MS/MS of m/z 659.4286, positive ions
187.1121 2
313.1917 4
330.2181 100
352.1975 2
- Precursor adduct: [2M+H]+
- what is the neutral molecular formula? C19H27N3O2
- Label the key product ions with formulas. 330.2181 C19H28N3O2+, 313.1917 C19H25N2O2+
- Identify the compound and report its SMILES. NC(=O)N1CCC(NC(=O)c2ccc(C3CCCCC3)cc2)CC1
- Which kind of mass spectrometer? Bruker timsTOF Pro 2
- Energy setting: 20 eV
- CCS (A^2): 273.5
